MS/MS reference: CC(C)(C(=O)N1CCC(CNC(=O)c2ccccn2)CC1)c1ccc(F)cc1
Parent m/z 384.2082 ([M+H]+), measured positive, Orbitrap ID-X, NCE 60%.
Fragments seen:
ions = {137.0757: (100, "C9H10F+"), 135.0548: (2, "C7H7N2O+"), 124.0388: 4, 109.0444: (89, "C7H6F+"), 98.0960: (32, "C6H12N+"), 97.0444: (3, "C6H6F+"), 96.0440: (4, "C5H6NO+")}
